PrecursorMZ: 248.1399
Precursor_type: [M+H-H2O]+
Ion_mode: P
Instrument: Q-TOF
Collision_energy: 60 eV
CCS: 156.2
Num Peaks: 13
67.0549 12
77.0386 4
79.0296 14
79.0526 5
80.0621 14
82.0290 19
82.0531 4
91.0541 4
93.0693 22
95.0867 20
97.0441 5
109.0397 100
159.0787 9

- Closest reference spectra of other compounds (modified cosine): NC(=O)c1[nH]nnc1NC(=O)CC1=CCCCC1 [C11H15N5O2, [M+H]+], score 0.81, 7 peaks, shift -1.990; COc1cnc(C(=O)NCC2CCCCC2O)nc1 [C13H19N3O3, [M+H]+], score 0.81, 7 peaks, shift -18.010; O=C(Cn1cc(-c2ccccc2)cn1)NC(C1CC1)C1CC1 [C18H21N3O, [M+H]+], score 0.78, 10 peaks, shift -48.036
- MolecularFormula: C13H19N3O3
- Formula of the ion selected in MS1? C13H18N3O2+
- What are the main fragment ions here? 109.0397 C5H5N2O+, 95.0867 C7H11+, 93.0693 C7H9+, 82.0290 C4H4NO+, 80.0621 C6H8+, 79.0526 C6H7+, 79.0296 C4H3N2+, 67.0549 C5H7+
- Substructures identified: amide, alcohol, methoxy
- Compound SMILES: COc1cncc(C(=O)NCC2(O)CCCCC2)n1
- What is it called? N-[(1-hydroxycyclohexyl)methyl]-6-methoxypyrazine-2-carboxamide
